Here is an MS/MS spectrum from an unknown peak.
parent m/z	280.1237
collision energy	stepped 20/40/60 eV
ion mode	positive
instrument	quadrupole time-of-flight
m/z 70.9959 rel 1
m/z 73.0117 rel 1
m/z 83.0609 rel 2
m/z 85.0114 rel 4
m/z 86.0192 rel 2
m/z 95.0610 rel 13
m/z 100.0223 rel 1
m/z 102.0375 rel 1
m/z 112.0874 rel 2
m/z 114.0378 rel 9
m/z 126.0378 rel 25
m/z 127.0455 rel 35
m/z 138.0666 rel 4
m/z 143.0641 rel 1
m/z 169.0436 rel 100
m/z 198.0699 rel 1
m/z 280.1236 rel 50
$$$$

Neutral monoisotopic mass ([M+H]+): 280.1237 - 1.0073 = 279.1164 Da
Exam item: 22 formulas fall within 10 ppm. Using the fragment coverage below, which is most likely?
C9H18FN5O2S -0.4 ppm, 100%
C10H22N3O2PS -2.2 ppm, 100%
C12H17N5OS +3.7 ppm, 100%
C10H19FN3O3P +5.8 ppm, 61%
C9H15F2N5O3 +7.6 ppm, 61%
Rather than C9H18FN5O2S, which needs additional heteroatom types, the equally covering C12H17N5OS is selected (+3.7 ppm, RDBE 7).
Top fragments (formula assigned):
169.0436 C7H9N2OS+, loss of C5H9N3
138.0666 C6H8N3O+, loss of C6H10N2S
127.0455 C6H9NS+, loss of C6H9N4O
126.0378 C6H8NS+, loss of C6H10N4O
114.0378 C5H8NS+, loss of C7H10N4O
95.0610 C5H7N2+, loss of C7H11N3OS
For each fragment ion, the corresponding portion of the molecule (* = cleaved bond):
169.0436 *C(=O)NCc1sc(C)nc1C
138.0666 *C(=O)NCc1cnn(C)c1
127.0455 *Cc1sc(C)nc1C
126.0378 *Cc1sc(C)nc1C
On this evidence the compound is 3-[(2,4-dimethyl-1,3-thiazol-5-yl)methyl]-1-[(1-methyl-1H-pyrazol-4-yl)methyl]urea (C12H17N5OS), SMILES Cc1nc(C)c(CNC(=O)NCc2cnn(C)c2)s1.
